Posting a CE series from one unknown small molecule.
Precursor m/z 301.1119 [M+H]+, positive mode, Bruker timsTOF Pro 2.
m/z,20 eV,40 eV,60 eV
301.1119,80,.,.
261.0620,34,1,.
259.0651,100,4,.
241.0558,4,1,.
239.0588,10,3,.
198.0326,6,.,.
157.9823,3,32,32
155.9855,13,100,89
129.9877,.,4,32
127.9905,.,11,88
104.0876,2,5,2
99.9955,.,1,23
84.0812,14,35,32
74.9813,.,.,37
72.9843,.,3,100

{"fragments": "259.0651 C11H13ClFN2O2+, 155.9855 C6H3ClNO2+, 84.0812 C5H10N+", "formula": "C14H18ClFN2O2", "smiles": "CC(C)Oc1ncc(C(=O)N2CCCC(F)C2)cc1Cl"}
